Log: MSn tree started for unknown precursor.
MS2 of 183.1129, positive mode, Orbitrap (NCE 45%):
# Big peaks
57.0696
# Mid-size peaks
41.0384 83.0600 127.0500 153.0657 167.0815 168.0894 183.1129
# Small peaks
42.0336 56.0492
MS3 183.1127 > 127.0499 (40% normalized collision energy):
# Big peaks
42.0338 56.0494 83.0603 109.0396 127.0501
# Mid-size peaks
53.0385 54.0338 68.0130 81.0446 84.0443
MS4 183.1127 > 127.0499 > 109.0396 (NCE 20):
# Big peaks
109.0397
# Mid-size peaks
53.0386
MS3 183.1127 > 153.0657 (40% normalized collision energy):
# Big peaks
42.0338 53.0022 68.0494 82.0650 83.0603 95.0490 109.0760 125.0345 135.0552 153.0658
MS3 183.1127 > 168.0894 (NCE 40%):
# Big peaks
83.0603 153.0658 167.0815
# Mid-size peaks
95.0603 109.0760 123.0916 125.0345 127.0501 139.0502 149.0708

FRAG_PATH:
C9H15N2O2+ -(C4H8)-> C5H7N2O2+ -(H2O)-> C5H5N2O+
C9H15N2O2+ -(C2H6)-> C7H9N2O2+
C9H15N2O2+ -(CH3)-> C8H12N2O2+
Adduct: [M+H]+
Formula: C9H14N2O2
Smiles: Cn1nc(C(C)(C)C)cc1C(=O)O
